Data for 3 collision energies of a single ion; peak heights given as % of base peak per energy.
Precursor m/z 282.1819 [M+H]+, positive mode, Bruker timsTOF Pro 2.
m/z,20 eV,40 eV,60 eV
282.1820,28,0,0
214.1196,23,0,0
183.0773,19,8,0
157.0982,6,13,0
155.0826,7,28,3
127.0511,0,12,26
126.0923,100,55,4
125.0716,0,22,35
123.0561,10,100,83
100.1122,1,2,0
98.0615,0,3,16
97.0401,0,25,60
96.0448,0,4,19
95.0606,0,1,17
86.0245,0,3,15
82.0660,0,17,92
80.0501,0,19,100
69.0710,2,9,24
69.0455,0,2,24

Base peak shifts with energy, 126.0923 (C7H12NO+) first, then 80.0501 (C5H6N+) at the top of the ramp.
{"fragments": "214.1196 C9H16N3O3+; 183.0773 C8H11N2O3+; 157.0982 C7H13N2O2+; 155.0826 C7H11N2O2+; 127.0511 C5H7N2O2+; 126.0923 C7H12NO+; 125.0716 C6H9N2O+; 123.0561 C6H7N2O+", "formula": "C14H23N3O3", "smiles": "CN(C(=O)N1CCC2OCC(=O)NC2C1)C1CCCC1"}
